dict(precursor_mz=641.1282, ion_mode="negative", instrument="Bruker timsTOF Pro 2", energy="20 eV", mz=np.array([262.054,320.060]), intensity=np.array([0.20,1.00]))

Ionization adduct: [2M-H]-. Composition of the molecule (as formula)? C15H15NO5S. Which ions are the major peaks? 320.060 C15H14NO5S-; 262.054 C13H12NO3S-. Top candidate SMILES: c1cc(S(=O)(=O)Nc2cccc(C)c2)ccc1OCC(=O)O. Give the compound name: 2-{4-[(3-methylphenyl)sulfamoyl]phenoxy}acetic acid.
